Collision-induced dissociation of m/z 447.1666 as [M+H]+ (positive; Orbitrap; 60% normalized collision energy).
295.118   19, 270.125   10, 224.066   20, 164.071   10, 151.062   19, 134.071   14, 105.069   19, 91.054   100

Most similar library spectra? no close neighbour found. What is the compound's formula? C24H22N4O5. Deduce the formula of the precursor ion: C24H23N4O5+. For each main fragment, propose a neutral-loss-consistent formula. 295.118 C16H15N4O2+; 270.125 C15H16N3O2+; 164.071 C9H10NO2+; 134.071 C7H8N3+; 91.054 C7H7+. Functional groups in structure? amide; benzene ring; pyrimidine. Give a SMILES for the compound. Cn1c(=O)c2cc(C(=O)Nc3ccc4c(c3)OCCO4)n(Cc3ccccc3)c2n(C)c1=O.
